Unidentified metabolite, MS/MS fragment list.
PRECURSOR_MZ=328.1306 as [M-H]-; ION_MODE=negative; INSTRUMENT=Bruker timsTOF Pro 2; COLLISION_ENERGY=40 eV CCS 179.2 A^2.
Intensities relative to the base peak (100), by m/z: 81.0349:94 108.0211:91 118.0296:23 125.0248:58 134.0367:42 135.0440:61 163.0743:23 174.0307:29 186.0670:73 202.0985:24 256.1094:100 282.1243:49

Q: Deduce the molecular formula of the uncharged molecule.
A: C17H19N3O4
Q: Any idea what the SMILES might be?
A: COc1ccc(Cn2nccc2NC(=O)C2CCC2C(=O)O)cc1
